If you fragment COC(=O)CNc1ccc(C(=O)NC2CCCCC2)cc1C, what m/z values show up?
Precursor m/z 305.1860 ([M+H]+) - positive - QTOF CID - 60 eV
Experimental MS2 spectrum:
	65.039;26
	77.039;81
	79.055;24
	89.038;35
	91.054;896
	93.070;74
	104.050;39
	105.057;26
	106.065;145
	107.073;125
	116.050;40
	117.058;409
	118.065;438
	120.081;999
	134.061;70
	145.076;57
	146.060;624
	163.087;101
	206.081;78
